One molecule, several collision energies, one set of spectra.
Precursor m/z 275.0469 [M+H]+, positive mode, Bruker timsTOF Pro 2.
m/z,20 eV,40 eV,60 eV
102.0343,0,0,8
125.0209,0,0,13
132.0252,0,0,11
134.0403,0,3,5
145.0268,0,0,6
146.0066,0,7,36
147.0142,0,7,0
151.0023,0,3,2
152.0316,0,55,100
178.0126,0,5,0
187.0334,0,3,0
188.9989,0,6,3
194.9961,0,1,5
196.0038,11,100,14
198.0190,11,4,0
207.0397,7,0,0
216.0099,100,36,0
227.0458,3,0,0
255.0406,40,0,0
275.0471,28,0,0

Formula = C11H9F3N2OS
Smiles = CNC(=O)CSc1ccc(C#N)c(C(F)(F)F)c1
